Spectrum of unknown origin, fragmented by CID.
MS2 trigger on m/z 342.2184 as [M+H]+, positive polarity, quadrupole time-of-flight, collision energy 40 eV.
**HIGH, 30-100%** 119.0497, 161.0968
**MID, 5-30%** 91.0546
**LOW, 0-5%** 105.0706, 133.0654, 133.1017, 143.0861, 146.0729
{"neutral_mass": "341.2103", "precursor_ion": "C20H28N3O2+", "fragments": "161.0968 C11H13O+; 119.0497 C8H7O+; 91.0546 C7H7+", "diagnostic_ions": "91.0546 = benzyl/tropylium", "formula": "C20H27N3O2", "rdbe": "9", "groups": "secondary amine, benzene ring, imidazole", "smiles": "CCn1ccnc1C1OCCC1NCc1cccc2c1OC(C)(C)C2"}
